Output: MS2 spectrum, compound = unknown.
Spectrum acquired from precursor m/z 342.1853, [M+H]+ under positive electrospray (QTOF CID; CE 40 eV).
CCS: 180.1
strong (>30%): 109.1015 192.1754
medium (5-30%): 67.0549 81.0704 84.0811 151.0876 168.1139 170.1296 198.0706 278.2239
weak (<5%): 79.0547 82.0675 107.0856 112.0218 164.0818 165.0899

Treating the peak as [M+H]+ leaves a neutral of 342.1853 - 1.0073 = 341.1780 Da.
Even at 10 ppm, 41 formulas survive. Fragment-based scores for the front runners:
C16H27N3O3S +2.1 ppm, 99%
C17H20FN7 +4.7 ppm, 90%
C10H28N7O2PS +5.1 ppm, 91%
Since C16H27N3O3S explains more fragment intensity than any rival, it was chosen (+2.1 ppm, RDBE 5).
Product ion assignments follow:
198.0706 C8H12N3OS+, loss of C8H16O2
170.1296 C8H16N3O+, loss of C8H12O2S
168.1139 C8H14N3O+, loss of C8H14O2S
151.0876 C8H11N2O+, loss of C8H17NO2S
109.1015 C8H13+, loss of C8H15N3O3S
84.0811 C5H10N+, loss of C11H18N2O3S; tetrahydropyridinium (piperidine type)
81.0704 C6H9+, loss of C10H19N3O3S
Fragment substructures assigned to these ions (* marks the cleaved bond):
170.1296 *N1CCCC(N2CCNC2=O)C1
168.1139 *N1CCCC(N2CCNC2=O)C1
151.0876 *CCCC(C*)N1CCNC1=O
109.1015 *CC12CCC(CC1)C2
Record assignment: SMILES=C12CCC(CS(=O)(=O)N3CCCC(N4CCNC4=O)C3)(CC1)C2; formula=C16H27N3O3S
